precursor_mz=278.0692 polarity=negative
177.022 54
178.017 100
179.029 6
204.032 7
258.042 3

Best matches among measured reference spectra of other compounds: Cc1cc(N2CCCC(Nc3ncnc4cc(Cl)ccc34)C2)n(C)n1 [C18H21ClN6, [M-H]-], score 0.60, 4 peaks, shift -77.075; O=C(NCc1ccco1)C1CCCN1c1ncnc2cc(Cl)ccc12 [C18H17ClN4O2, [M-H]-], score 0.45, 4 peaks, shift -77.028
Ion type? [M-H]-
Candidate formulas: C12H14N3O3P (-2.9 ppm), C13H14ClN3O2 (-3.5 ppm), C6H13F4N5OS (-4.4 ppm), C13H13NO6 (+7.8 ppm), C11H19ClNO3P (-9.4 ppm); 30 CHNOPSFCl formulas within 10 ppm
Formula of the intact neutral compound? C13H14ClN3O2
Functional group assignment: alcohol; pyridine; aryl chloride
Enter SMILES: OC1CC(Nc2ccc3cc(Cl)cnc3n2)CC1O
What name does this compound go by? (1R,2S,4R)-4-[(6-chloro-1,8-naphthyridin-2-yl)amino]cyclopentane-1,2-diol
Which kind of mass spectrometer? Bruker timsTOF Pro 2
Energy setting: 40 eV
CCS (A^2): 164.6
